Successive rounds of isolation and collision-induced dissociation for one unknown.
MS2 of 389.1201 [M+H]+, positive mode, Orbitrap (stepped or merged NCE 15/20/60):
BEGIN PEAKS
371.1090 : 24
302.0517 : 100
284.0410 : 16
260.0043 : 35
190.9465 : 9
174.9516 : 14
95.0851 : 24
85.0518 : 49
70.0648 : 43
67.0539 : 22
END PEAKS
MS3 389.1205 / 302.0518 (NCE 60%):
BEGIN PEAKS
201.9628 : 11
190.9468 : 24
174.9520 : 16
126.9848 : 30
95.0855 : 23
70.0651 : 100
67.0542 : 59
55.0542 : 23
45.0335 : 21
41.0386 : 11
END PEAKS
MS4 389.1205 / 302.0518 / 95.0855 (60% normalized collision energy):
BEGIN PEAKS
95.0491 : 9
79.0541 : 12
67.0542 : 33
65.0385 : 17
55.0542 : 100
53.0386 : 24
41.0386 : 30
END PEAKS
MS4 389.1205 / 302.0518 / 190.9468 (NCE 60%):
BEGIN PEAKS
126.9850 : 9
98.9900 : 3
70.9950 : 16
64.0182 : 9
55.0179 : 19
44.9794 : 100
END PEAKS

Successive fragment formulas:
C16H25N2O5S2+, minus C4H9NO gives C12H16NO4S2+, minus C5H5NO4S2 gives C7H11+
1. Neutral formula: C16H24N2O5S2
2. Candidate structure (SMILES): CC(O)CC1CCCN1C(=O)c1sccc1S(=O)(=O)N1CCOCC1
